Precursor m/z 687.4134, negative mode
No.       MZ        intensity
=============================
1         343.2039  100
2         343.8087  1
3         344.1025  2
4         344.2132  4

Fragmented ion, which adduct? [2M-H]-. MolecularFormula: C20H28N2O3. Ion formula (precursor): C40H55N4O6-. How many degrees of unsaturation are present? 8. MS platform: Bruker timsTOF Pro 2. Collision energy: 40 eV. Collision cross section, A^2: 266.3.
